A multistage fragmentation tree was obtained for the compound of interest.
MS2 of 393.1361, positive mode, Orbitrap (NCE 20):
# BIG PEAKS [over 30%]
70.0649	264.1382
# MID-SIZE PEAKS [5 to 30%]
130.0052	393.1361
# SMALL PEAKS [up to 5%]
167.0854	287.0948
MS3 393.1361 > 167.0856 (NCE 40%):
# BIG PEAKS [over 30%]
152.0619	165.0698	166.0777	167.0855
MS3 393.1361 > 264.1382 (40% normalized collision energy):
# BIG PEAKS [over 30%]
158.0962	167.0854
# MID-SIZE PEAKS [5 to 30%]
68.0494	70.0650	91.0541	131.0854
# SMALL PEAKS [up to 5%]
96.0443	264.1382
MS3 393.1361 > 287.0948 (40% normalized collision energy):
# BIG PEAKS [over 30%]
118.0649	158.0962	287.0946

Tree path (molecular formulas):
C23H22ClN2O2+ -(C10H11ClN2O2)-> C13H11+
C23H22ClN2O2+ -(C5H4ClNO)-> C18H18NO+
C23H22ClN2O2+ -(C7H6O)-> C16H16ClN2O+
Which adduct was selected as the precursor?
[M+H]+
Molecular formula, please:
C23H21ClN2O2
What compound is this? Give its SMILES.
O=C(C(c1ccccc1)c1ccccc1)N1CCC(Oc2ccncc2Cl)C1
